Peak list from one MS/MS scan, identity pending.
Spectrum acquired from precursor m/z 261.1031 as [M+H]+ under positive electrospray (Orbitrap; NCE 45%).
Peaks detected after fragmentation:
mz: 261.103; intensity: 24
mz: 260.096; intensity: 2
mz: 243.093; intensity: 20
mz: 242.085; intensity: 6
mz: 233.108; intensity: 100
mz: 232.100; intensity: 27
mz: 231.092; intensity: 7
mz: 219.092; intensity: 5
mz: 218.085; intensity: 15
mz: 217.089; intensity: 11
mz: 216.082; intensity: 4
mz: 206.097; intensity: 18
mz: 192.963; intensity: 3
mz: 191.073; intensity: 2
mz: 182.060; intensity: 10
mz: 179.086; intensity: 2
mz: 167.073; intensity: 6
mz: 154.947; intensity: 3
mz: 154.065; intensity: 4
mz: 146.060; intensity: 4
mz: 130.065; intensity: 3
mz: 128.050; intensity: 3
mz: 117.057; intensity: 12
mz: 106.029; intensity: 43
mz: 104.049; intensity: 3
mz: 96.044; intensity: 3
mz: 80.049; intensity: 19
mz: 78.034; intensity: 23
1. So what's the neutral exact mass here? 260.0950
2. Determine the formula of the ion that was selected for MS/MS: C17H13N2O+
3. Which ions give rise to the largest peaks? 233.108 C16H13N2+, 232.100 C16H12N2+, 106.029 C6H4NO+
4. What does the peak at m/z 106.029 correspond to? C6H4NO+
5. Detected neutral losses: CO (carbon monoxide) to 233.108
6. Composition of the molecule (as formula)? C17H12N2O
7. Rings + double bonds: 13
8. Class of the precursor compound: Organoheterocyclic compounds > Quinolines and derivatives
9. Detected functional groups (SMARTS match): ketone; benzene ring; pyridine
10. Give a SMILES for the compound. O=C(C=Cc1ccc2ccccc2n1)c1ccncc1
